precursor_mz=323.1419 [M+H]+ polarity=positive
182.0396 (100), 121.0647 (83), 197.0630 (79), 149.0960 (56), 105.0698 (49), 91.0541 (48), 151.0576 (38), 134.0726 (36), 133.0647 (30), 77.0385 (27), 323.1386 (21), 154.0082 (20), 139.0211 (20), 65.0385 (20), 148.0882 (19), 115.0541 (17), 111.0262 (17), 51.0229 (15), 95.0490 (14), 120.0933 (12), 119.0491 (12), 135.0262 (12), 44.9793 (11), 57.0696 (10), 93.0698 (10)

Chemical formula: C16H22N2O3S
Substructure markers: 77.0385 = phenyl
Enter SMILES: CCOc1ccc(C(C)(C)C)cc1S(=O)(=O)n1ccc(C)n1
Q: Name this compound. 1-(5-tert-butyl-2-ethoxyphenyl)sulfonyl-3-methylpyrazole
Instrument: Orbitrap ID-X, MSn scans merged into one pseudo-MS2
Which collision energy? stepped or merged NCE 20/30/40/60
